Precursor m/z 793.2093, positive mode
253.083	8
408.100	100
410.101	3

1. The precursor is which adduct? [2M+Na]+
2. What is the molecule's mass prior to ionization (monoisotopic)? 385.1096
3. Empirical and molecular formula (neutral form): C19H19N3O4S
4. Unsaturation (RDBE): 12
5. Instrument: Bruker timsTOF Pro 2
6. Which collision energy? 40 eV
7. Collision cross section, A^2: 279.9
